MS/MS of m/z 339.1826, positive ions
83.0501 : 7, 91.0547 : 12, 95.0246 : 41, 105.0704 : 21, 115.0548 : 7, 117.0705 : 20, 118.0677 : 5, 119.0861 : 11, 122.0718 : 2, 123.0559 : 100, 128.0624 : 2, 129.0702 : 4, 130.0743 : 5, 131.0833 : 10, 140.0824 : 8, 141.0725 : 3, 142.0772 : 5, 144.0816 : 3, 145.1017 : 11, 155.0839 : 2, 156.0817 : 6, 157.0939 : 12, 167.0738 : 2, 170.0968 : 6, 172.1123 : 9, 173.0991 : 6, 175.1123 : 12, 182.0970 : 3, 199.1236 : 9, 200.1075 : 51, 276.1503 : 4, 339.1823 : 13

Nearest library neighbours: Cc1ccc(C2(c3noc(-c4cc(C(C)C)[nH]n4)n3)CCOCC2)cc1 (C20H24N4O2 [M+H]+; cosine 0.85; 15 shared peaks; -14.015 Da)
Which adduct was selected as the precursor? [M+H]+
Possible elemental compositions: C17H27N2O3P (-1.8 ppm), C19H22N4O2 (+3.1 ppm), C9H26N10S2 (-8.9 ppm); 36 CHNOPSFCl formulas within 10 ppm
Based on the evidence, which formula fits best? C19H22N4O2
Annotated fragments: 123.0559 C6H7N2O+; 117.0705 C9H9+; 105.0704 C8H9+
SMILES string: c1(C2(c3noc(-c4ccn(CC)n4)n3)CCOCC2)ccc(C)cc1
Which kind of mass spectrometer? Bruker timsTOF Pro 2
Energy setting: stepped 20/40/60 eV
CCS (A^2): 182.6
